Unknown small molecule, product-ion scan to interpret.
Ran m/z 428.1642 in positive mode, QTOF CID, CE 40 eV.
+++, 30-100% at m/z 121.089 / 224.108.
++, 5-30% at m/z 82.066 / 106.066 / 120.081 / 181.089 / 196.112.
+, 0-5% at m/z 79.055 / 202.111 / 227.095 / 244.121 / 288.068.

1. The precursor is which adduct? [M+H]+
2. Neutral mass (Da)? 427.1566
3. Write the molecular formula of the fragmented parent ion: C22H26N3O4S+
4. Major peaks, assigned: 244.121 C14H16N2O2+; 121.089 C8H11N+; 120.081 C8H10N+; 106.066 C7H8N+; 82.066 C5H8N+
5. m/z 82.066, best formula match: C5H8N+
6. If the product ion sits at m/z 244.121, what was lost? C8H10NO2S
7. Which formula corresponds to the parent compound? C22H25N3O4S
8. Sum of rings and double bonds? 12
9. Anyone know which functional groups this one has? amide; lactam; aniline nitrogen; sulfonamide; benzene ring; pyrrolidine
10. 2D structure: Cc1ccc(NS(=O)(=O)c2ccc(C(=O)N3C4CCC3CC(=O)NC4)cc2)cc1C
